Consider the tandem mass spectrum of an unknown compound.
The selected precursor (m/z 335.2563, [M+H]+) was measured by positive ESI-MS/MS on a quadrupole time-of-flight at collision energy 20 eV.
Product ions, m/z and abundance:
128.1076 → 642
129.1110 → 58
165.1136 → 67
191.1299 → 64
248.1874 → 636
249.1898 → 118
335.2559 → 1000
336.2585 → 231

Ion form [M+H]+; neutral M computed as 335.2563 - 1.0073 = 334.2490.
Candidate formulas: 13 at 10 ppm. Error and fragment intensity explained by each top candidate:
C15H35N4O2P -2.2 ppm, 70%
C17H30N6O +2.7 ppm, 78%
C16H35ClN4O -2.7 ppm, 70%
C16H34N2O5 +6.7 ppm, 74%
C14H34N6OS -7.4 ppm, 42%
Most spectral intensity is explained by C17H30N6O; it sits at +2.7 ppm with RDBE 6.
The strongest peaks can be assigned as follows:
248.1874 C13H22N5+, loss of morpholine (C4H9NO)
191.1299 C10H15N4+, loss of C7H16N2O
165.1136 C8H13N4+, loss of C9H18N2O
128.1076 C7H14NO+, loss of C10H17N5
Structural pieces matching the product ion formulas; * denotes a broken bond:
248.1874 *CC(C)N1CCN(c2ccnc(N(C)C)n2)CC1
128.1076 *C(C)CN1CCOCC1
In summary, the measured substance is CC(CN1CCOCC1)N1CCN(c2ccnc(N(C)C)n2)CC1, of composition C17H30N6O.
